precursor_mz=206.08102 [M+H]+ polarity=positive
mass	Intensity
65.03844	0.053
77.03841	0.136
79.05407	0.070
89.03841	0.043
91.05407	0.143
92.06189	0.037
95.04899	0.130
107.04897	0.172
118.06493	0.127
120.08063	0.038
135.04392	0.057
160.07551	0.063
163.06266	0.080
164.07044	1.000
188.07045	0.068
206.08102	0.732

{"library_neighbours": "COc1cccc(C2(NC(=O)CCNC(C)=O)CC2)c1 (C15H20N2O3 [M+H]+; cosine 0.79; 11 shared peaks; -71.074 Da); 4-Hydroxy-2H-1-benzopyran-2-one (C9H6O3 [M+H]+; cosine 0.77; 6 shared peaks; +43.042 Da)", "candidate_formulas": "C9H13F2NS (+0.3 ppm), C11H11NO3 (-0.7 ppm), C6H12ClN5O (+3.4 ppm), C5H12N5O2P (+4.3 ppm)", "formula": "C11H11NO3", "fragments": "164.07044 C9H10NO2+, 107.04897 C7H7O+, 91.05407 C7H7+", "groups": "carboxylic acid; lactam; benzene ring", "smiles": "CN1C(=O)CCc2cc(C(=O)O)ccc21", "instrument": "Orbitrap ID-X, MSn scans merged into one pseudo-MS2", "collision_energy": "NCE 20/40/45/60 merged"}
